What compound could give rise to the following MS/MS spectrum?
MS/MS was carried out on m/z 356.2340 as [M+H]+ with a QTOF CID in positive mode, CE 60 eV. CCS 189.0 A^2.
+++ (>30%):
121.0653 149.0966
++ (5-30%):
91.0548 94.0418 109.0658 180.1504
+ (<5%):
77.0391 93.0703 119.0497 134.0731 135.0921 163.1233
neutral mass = 355.2260
precursor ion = C21H30N3O2+
fragments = 180.1504 C10H18N3+; 149.0966 C10H13O+; 121.0653 C8H9O+; 109.0658 C7H9O+; 91.0548 C7H7+
diagnostic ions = 77.0391 = phenyl
formula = C21H29N3O2
rdbe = 9
groups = amide; methoxy; benzene ring; piperidine; imidazole
smiles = COc1ccc(C(C)(C)C(=O)N2CCCC(Cc3nccn3C)C2)cc1
name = 2-(4-methoxyphenyl)-2-methyl-1-{3-[(1-methyl-1H-imidazol-2-yl)methyl]piperidin-1-yl}propan-1-one
